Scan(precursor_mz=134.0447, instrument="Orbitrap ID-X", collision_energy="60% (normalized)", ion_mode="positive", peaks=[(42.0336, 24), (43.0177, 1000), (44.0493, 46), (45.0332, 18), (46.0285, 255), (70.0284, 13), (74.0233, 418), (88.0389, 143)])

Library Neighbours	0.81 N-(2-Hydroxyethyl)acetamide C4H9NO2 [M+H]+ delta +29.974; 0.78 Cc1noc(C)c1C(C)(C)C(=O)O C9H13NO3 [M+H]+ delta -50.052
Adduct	[M+H]+
Candidate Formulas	C4H7NO4 (-0.6 ppm)
Formula	C4H7NO4
Fragments	88.0389 C3H6NO2+; 74.0233 C2H4NO2+; 46.0285 CH4NO+; 44.0493 C2H6N+; 43.0177 C2H3O+
Np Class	Amino acids and Peptides / Small peptides / Aminoacids
Smiles	NC(CC(=O)O)C(=O)O
Name	L-aspartic acid
Reported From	Caenorhabditis elegans, Homo sapiens, among others
